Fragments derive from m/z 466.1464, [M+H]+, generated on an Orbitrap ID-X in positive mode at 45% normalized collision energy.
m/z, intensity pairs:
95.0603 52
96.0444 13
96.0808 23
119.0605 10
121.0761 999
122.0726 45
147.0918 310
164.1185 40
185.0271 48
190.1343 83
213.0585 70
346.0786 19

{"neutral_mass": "465.1392", "fragments": "213.0585 C10H13O3S+; 190.1343 C11H16N3+; 185.0271 C8H9O3S+; 164.1185 C9H14N3+; 147.0918 C9H11N2+; 122.0726 C8H10O+; 121.0761 C7H9N2+; 95.0603 C5H7N2+", "formula": "C21H27N3O5S2", "groups": "tertiary amine, aniline nitrogen, benzene ring, pyridine, piperazine", "smiles": "CCOc1ccc(S(=O)(=O)C2CS(=O)(=O)CC2N2CCN(c3ccccn3)CC2)cc1"}
